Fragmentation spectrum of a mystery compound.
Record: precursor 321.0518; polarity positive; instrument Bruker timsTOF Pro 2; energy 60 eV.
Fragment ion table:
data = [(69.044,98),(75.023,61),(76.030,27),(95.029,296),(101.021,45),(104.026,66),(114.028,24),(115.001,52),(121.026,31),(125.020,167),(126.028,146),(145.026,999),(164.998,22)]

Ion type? [M+H]+
State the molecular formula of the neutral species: C12H11F3N2O3S
Structural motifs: sulfonamide; benzene ring; trifluoromethyl
Report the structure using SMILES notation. Cc1noc(C)c1NS(=O)(=O)c1ccccc1C(F)(F)F
